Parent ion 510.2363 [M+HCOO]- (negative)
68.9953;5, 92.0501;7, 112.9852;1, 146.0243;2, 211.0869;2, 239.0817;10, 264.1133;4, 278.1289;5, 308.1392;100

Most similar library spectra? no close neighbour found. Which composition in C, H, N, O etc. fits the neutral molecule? C25H31N5O4. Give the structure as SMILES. O=C(NCCN1CCOCC1)Nc1ccc(C(=O)C=Cc2cccc(N3CCOCC3)n2)cc1. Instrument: Orbitrap ID-X. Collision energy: NCE 60.
